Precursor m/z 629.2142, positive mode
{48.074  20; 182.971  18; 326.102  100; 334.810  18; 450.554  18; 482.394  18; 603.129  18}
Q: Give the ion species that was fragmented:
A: [2M+Na]+
Q: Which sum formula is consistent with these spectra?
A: C16H18ClN3O
Q: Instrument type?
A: Bruker timsTOF Pro 2
Q: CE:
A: 40 eV
